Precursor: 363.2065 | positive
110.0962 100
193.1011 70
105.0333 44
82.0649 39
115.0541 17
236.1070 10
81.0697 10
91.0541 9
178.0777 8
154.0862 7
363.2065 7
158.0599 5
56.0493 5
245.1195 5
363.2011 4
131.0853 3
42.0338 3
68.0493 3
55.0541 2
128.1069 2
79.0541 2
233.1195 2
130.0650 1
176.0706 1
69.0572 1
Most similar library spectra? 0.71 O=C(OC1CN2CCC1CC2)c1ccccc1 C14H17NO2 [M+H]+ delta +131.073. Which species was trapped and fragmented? [M+H]+. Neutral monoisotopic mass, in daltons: 362.1994. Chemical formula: C23H26N2O2. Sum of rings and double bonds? 12. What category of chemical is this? Tetrahydroisoquinolines / 1-phenyltetrahydroisoquinolines. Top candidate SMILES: O=C(OC1CN2CCC1CC2)N1CCc2ccccc2C1c1ccccc1. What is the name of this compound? Solifenacin. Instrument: Orbitrap ID-X. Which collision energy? NCE 45.
